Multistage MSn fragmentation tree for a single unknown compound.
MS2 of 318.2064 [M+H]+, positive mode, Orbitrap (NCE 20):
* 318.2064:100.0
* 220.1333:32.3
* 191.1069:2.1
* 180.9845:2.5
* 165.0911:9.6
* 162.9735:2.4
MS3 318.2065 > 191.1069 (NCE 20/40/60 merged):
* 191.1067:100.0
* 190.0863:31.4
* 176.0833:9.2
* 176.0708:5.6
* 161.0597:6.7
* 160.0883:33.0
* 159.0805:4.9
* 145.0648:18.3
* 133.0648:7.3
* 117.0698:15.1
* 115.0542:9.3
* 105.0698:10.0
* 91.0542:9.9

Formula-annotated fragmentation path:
C19H28NO3+ -(C7H13NO)-> C12H15O2+
1. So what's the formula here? C19H27NO3
2. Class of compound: Organoheterocyclic compounds > Tetrahydroisoquinolines
3. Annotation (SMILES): C1(CC(C)C)CN2CCc3cc(OC)c(OC)cc3C2CC1=O
